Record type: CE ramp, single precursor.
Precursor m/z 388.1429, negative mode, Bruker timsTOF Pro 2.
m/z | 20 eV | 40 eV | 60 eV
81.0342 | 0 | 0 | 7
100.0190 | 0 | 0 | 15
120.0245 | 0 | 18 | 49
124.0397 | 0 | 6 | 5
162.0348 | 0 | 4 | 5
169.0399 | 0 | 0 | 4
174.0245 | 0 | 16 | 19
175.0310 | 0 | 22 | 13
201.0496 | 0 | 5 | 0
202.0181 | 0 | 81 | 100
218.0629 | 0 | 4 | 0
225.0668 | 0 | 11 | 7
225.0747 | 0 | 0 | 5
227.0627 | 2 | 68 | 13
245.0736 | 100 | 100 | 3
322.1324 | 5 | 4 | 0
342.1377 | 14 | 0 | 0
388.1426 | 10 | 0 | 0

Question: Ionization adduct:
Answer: [M+HCOO]-
Question: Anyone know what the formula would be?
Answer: C17H18FN5O2
Question: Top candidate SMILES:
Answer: Cn1cnnc1CC1(O)CCCN(C(=O)c2ccc(F)c(C#N)c2)C1
